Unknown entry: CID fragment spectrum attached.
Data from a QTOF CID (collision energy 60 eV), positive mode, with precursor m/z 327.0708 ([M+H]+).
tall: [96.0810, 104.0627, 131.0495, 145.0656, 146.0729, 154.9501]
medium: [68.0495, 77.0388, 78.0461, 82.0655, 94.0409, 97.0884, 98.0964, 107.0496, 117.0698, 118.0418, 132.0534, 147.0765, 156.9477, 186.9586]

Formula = C14H19BrN2O2
Smiles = CNC(=O)CN1CCC(Oc2cccc(Br)c2)CC1
